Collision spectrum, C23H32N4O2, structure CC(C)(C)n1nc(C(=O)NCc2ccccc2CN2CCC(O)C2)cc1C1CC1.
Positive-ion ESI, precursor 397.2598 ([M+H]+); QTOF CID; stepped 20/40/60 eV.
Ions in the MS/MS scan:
77.0389: 10 C6H5+,
105.0702: 19 C8H9+,
120.0812: 23 C8H10N+,
135.0558: 79 C7H7N2O+,
190.1232: 14 C12H16NO+,
254.1296: 44 C15H16N3O+,
341.1976: 6 C19H25N4O2+,
397.2611: 100 C23H33N4O2+
